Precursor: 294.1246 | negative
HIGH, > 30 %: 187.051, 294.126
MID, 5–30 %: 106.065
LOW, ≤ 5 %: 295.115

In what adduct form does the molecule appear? [M-H]-. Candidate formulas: C17H17N3O2 (-0.7 ppm), C10H14FN9O (+4.5 ppm), C14H18FN3O3 (-4.6 ppm), C10H22FN5S2 (+6.1 ppm), C9H18FN5O5 (+9.1 ppm); 23 CHNOPSFCl formulas within 10 ppm. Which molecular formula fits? C17H17N3O2. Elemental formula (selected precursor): C17H16N3O2-. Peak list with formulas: 187.051 C10H7N2O2-; 106.065 C7H8N-. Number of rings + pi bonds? 11. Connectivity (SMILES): CC(C(=O)Nc1ccc2c(c1)NC(=O)CC2)c1cccnc1. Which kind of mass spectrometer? Bruker timsTOF Pro 2. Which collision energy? 20 eV. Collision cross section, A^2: 199.8.
